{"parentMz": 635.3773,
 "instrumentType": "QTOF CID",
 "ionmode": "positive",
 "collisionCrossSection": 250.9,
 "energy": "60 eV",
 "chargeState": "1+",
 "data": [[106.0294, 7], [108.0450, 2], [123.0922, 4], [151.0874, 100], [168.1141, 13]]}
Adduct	[2M+H]+
Neutral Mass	317.1852
Formula	C16H23N5O2
Fragments	168.1141 C8H14N3O+, 151.0874 C8H11N2O+, 106.0294 C6H4NO+
Smiles	c1cc(C(=O)N(C)C)[nH]c1CNc1nnc(CC2CCCC2)o1
